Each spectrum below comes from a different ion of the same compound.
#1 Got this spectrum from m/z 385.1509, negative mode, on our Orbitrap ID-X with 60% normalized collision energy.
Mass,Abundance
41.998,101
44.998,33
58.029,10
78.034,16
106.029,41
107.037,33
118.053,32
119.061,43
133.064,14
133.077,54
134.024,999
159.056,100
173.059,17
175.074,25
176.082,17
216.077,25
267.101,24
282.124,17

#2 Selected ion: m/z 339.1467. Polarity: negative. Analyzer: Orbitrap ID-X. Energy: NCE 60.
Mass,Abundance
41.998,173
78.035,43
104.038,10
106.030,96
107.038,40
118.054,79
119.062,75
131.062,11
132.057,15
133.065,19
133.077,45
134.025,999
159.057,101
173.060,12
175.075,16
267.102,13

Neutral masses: 340.1527 from 385.1509 as [M+HCOO]-, 340.1540 from 339.1467 as [M-H]-.
Q: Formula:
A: C18H20N4O3
Q: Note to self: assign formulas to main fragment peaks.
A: from the [M-H]- precursor, 159.057 C9H7N2O-; 134.025 C7H4NO2-; 119.062 C7H7N2-; 106.030 C6H4NO-; 41.998 CNO-
Q: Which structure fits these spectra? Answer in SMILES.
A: COc1ccc(NC(=O)Cn2c(C)cc(-c3nnc(C)o3)c2C)cc1
Q: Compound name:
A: 2-[2,5-dimethyl-3-(5-methyl-1,3,4-oxadiazol-2-yl)-1H-pyrrol-1-yl]-N-(4-methoxyphenyl)acetamide
